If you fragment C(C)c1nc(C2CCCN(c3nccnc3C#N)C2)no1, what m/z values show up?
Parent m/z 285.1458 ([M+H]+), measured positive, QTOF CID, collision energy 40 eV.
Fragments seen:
+++ (> 30 %): 133.0515 [C6H5N4+] / 159.0678 [C8H7N4+] / 184.0638 / 185.0833 [C10H9N4+] / 187.0995 [C10H11N4+] / 212.0938 [C11H10N5+]
++ (5–30 %): 132.0561 [C7H6N3+] / 147.0672 [C7H7N4+] / 157.0516 [C8H5N4+] / 158.0719 [C9H8N3+] / 168.0564 [C10H6N3+] / 170.0720 [C10H8N3+] / 171.0681 [C9H7N4+] / 172.0749 / 195.0671 / 229.1208 [C11H13N6+]
